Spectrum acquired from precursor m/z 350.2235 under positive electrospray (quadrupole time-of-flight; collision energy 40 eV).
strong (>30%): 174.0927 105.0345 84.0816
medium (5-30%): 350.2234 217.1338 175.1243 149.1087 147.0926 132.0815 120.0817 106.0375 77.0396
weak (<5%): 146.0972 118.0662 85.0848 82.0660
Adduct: [M+H]+
Formula: C22H27N3O
Smiles: O=C(c1ccccc1)N1CCC(CN2CCC(Nc3ccccc3)C2)C1
